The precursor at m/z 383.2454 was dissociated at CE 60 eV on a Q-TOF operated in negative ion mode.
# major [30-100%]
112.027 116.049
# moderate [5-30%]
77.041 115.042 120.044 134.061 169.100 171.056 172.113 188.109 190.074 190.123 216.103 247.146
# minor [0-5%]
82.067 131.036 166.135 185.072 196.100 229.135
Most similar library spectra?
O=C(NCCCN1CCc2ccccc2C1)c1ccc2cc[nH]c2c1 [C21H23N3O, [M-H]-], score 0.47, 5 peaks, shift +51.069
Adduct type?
[M-H]-
exact_mass_neutral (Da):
384.2525
Identify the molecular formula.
C22H32N4O2
Exam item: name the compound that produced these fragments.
N-[(5-tert-butyl-1H-pyrazol-3-yl)methyl]-N,3-dimethyl-2-(phenylformamido)pentanamide
Connectivity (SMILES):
CCC(C)C(NC(=O)c1ccccc1)C(=O)N(C)Cc1cc(C(C)(C)C)[nH]n1
